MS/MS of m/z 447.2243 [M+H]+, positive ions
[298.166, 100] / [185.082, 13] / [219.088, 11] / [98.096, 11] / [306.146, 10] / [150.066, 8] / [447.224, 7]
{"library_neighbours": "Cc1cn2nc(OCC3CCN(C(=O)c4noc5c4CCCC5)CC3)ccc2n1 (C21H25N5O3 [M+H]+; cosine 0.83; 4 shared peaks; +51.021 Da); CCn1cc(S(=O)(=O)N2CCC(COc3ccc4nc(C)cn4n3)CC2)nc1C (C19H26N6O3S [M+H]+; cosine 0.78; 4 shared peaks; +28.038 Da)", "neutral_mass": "446.2179", "formula": "C23H26N8O2", "fragments": "298.166 C16H20N5O+; 185.082 C10H9N4+; 98.096 C6H12N+", "smiles": "Cc1cn2nc(OCC3CCN(C(=O)c4ccc(-n5nc(C)cc5C)nn4)CC3)ccc2n1", "instrument": "Orbitrap ID-X", "collision_energy": "NCE 30%"}
